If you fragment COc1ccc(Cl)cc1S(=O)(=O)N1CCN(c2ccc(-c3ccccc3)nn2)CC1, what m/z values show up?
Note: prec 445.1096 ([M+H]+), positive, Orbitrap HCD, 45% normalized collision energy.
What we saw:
445.109/0.29 (C21H22ClN4O3S+)
239.129/0.18 (C14H15N4+)
212.118/0.05 (C13H14N3+)
211.110/0.10
210.102/0.10 (C13H12N3+)
199.110/0.02
198.102/0.08 (C12H12N3+)
196.087/0.05 (C12H10N3+)
185.094/0.08
184.086/0.18 (C11H10N3+)
172.087/1.00 (C10H10N3+)
171.079/0.04
157.075/0.04
